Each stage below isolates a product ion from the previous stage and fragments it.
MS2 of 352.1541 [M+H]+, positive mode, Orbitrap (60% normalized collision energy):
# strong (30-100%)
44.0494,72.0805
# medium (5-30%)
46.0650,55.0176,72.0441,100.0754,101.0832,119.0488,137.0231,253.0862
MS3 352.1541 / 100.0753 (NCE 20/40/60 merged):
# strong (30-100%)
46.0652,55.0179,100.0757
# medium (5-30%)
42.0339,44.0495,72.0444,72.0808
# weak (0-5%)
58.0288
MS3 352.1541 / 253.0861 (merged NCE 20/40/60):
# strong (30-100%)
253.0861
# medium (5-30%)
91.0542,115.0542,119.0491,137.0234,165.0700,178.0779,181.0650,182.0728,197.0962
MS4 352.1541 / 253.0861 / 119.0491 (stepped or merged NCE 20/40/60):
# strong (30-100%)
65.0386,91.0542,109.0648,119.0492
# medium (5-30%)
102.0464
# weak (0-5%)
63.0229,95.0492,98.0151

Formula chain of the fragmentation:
C21H22NO4+, minus C16H12O3 gives C5H10NO+
C21H22NO4+, minus C5H9NO gives C16H13O3+, minus C8H6O2 gives C8H7O+
Question: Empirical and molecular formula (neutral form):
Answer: C21H21NO4
Question: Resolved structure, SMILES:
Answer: Cc1ccccc1-c1cc(=O)oc2cc(OC(C)C(=O)N(C)C)ccc12
Question: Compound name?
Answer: IMT1
